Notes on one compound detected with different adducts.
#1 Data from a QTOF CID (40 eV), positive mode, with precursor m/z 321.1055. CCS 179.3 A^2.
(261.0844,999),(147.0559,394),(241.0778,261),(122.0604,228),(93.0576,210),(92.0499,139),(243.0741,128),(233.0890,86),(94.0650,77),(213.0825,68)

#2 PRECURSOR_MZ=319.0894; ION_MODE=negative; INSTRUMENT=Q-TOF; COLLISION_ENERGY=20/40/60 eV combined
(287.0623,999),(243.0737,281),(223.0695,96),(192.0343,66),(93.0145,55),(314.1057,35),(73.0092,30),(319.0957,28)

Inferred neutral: 320.0982 from 321.1055 as [M+H]+; 320.0967 from 319.0894 as [M-H]-
FORMULA: C16H14F2N2O3
FRAGMENTS: from the [M+H]+ precursor, 261.0844 C14H11F2N2O+; 243.0741 C14H9F2N2+; 122.0604 C7H8NO+; 93.0576 C6H7N+; 92.0499 C6H6N+
SMILES: COC(=O)C(NC(=O)c1ccc(C)nc1)c1cc(F)ccc1F
